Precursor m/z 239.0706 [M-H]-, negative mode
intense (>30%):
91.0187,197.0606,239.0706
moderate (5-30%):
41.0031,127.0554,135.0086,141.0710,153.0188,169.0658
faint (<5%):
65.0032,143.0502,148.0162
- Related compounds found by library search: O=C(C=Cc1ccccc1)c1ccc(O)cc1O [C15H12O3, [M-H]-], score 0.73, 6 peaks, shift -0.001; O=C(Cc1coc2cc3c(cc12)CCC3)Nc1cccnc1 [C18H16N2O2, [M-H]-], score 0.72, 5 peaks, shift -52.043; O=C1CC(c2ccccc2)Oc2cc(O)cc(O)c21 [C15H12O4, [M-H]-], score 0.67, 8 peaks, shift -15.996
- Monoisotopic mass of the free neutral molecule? 240.0786
- Suggest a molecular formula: C15H12O3
- How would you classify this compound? Phenylpropanoids and polyketides > Flavonoids
- Biosynthetic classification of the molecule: Shikimates and Phenylpropanoids > Flavonoids
- Molecular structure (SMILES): O=C1CC(c2ccccc2)Oc2cc(O)ccc21
- What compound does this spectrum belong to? 7-hydroxyflavanone
- What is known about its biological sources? Virola surinamensis, Zuccagnia punctata, Muntingia calabura, among others
- MS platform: Orbitrap ID-X, MSn scans merged into one pseudo-MS2
- Collision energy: NCE 20/40/45/60 merged
